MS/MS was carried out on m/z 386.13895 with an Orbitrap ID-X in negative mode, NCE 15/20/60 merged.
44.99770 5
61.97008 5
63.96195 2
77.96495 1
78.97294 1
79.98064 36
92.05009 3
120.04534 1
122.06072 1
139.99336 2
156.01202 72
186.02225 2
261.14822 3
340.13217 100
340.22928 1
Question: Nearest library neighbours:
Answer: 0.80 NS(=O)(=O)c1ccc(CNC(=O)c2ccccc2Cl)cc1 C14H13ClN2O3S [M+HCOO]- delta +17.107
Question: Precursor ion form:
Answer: [M+HCOO]-
Question: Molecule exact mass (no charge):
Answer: 341.1409
Question: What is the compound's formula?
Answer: C15H23N3O4S
Question: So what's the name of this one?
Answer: Levosulpiride
Question: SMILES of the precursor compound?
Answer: CCN1CCCC1CNC(=O)c1cc(S(N)(=O)=O)ccc1OC
